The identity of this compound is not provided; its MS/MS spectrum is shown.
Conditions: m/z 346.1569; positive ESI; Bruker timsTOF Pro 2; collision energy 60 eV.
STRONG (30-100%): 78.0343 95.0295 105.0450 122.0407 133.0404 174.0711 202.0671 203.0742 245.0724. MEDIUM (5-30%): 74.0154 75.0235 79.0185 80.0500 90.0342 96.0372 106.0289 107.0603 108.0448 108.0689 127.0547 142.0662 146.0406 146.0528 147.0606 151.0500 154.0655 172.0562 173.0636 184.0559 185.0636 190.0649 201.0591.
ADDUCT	[M+H]+
FORMULA	C18H20FN3O3
SMILES	C1(CNC(=O)NCc2ccc(Oc3ccc(F)cc3)nc2)CCOC1
